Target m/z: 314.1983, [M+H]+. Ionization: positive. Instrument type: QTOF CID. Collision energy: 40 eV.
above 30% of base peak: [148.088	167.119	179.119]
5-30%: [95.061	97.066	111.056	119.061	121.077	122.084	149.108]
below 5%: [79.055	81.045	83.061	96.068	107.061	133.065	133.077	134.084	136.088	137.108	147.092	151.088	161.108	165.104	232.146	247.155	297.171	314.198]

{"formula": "C17H23N5O", "smiles": "Cn1ccnc1C1OCCCC1CNc1ccnc(C2CC2)n1", "name": "2-cyclopropyl-N-{[(2R,3S)-2-(1-methyl-1H-imidazol-2-yl)oxan-3-yl]methyl}pyrimidin-4-amine"}
